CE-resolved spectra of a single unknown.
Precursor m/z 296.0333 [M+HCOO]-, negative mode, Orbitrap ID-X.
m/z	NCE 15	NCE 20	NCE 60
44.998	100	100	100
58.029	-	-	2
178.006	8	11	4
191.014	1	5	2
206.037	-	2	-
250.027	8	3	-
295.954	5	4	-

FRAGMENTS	178.006 C9H5ClNO-; 44.998 CHO2-
FORMULA	C12H10ClNO3
SMILES	CCn1cc(C(=O)O)c(=O)c2cc(Cl)ccc21
